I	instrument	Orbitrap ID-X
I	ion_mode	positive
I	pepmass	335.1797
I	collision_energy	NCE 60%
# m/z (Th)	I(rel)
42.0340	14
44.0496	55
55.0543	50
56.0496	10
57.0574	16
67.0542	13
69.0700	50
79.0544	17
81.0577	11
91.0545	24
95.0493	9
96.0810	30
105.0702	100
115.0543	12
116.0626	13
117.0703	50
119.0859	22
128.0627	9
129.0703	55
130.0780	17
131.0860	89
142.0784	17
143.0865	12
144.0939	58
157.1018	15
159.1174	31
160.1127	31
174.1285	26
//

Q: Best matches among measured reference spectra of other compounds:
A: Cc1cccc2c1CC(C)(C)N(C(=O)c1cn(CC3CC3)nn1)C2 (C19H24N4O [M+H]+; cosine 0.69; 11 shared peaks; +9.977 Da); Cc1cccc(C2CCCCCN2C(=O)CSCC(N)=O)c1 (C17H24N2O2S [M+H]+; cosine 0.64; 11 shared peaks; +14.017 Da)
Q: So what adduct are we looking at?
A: [M+H]+
Q: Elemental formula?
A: C18H26N2O2S
Q: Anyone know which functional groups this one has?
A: nitrile, sulfonamide, benzene ring, pyrrolidine
Q: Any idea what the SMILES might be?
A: Cc1ccccc1C1CC(C)N(S(=O)(=O)CC(C)(C)CC#N)C1
